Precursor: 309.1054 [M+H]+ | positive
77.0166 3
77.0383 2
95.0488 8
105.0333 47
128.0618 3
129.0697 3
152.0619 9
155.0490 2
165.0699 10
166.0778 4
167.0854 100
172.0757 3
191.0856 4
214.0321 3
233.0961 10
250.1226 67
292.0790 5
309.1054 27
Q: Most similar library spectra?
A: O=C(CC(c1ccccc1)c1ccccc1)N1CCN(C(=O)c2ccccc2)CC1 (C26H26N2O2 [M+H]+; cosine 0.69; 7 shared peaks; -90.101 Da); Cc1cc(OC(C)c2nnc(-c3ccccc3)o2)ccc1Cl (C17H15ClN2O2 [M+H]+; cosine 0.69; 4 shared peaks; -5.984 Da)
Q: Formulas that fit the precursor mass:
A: C9H20Cl2F2N4O (-0.3 ppm), C18H16N2OS (-0.7 ppm), C7H16ClF3N6O2 (+1.9 ppm); 26 CHNOPSFCl formulas within 5 ppm
Q: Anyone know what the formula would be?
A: C18H16N2OS
Q: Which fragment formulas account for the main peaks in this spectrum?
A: 292.0790 C18H14NOS+, 250.1226 C17H16NO+, 233.0961 C17H13O+, 214.0321 C12H8NOS+, 191.0856 C15H11+, 129.0697 C10H9+, 128.0618 C10H8+, 105.0333 C7H5O+
Q: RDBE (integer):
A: 12
Q: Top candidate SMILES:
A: CC1=C(C(=O)c2ccccc2)C(c2ccccc2)NC(=S)N1
Q: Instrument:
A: Orbitrap ID-X
Q: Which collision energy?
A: merged NCE 20/30/60
